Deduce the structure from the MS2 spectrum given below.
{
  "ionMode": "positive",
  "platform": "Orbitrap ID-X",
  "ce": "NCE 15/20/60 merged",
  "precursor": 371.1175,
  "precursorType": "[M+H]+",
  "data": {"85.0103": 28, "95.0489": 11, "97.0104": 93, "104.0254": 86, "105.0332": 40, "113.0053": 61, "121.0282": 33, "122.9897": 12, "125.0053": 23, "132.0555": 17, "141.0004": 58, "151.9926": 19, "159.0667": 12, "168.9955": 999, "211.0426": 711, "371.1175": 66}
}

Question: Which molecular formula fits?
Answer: C18H18N4O3S
Question: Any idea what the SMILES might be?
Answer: CC(C)S(=O)(=O)c1ccccc1C(=O)Nc1cccc(-c2ncn[nH]2)c1
Question: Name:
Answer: 2-(propane-2-sulfonyl)-N-[3-(4H-1,2,4-triazol-3-yl)phenyl]benzamide
